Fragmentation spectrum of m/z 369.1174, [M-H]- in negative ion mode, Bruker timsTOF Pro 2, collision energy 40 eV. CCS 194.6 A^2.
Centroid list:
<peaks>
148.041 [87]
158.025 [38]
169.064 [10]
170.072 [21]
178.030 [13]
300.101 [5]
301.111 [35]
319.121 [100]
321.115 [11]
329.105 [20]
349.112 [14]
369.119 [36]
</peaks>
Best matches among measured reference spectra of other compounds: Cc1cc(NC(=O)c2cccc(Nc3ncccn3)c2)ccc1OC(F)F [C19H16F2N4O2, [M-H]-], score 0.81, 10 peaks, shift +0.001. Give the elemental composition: C19H16F2N4O2. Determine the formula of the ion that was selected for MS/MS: C19H15F2N4O2-. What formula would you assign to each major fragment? 319.121 C18H15N4O2-, 158.025 C9H4NO2-, 148.041 C8H6NO2-. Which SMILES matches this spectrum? Cc1ccc(NC(=O)c2cccc(Nc3ncccn3)c2)cc1OC(F)F.
